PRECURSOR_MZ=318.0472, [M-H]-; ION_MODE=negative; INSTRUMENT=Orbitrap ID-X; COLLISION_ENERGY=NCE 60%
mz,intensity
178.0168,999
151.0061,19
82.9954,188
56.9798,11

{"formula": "C15H14ClN3OS", "groups": "alcohol, benzene ring, thiophene, pyrimidine, aryl chloride", "smiles": "OC(CCNc1ncnc2ccc(Cl)cc12)c1ccsc1"}
